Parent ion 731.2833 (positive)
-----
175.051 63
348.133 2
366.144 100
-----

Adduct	[2M+H]+
Formula	C20H19N3O4
Fragments	366.144 C20H20N3O4+, 175.051 C9H7N2O2+
Rdbe	13
Groups	carboxylic acid; amide; benzene ring; pyrrolidine; imidazole
Smiles	Cn1c(=O)[nH]c2ccc(C(=O)N3CC(C(=O)O)C(c4ccccc4)C3)cc21
Instrument	Bruker timsTOF Pro 2
Collision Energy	20/40/60 eV combined
Ccs	265.5
